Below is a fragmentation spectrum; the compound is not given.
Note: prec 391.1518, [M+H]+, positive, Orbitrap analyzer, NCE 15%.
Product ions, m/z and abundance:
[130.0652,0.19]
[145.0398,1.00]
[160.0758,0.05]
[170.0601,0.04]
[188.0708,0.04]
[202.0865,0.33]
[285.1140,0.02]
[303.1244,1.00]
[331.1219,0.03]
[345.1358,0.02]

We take [M+H]+, so the intact neutral weighs 391.1518 - 1.0073 = 390.1445 Da.
68 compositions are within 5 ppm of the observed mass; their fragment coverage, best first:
C11H20FN10O3P +1.0 ppm, 99%
C20H18N6O3 +1.2 ppm, 99%
C20H26N2O2S2 +2.4 ppm, 98%
C15H21F3N6OS -1.1 ppm, 63%
C17H19FN6O4 -1.7 ppm, 63%
Tied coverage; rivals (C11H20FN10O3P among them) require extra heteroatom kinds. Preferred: C20H18N6O3, +1.2 ppm, RDBE 15.
Going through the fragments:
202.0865 C12H12NO2+, loss of C8H7N5O
188.0708 C11H10NO2+, loss of C9H9N5O
170.0601 C11H8NO+, loss of C9H11N5O2
160.0758 C10H10NO+, loss of C10H9N5O2
130.0652 C9H8N+, loss of C11H11N5O3; indolylmethyl (quinolinium)
Cleavage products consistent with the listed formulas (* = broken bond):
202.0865 *C(Cc1c[nH]c2ccccc12)C(=O)OC
188.0708 *OC(=O)C(*)Cc1c[nH]c2ccccc12
170.0601 *C(=O)C(*)Cc1c[nH]c2ccccc12
130.0652 *Cc1c[nH]c2ccccc12
Compound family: Benzoic acids and derivatives
Structure: C(=O)(OC)C(Cc1c[nH]c2ccccc12)NC(=O)c1cccc(-n2cnnn2)c1 (C20H18N6O3).
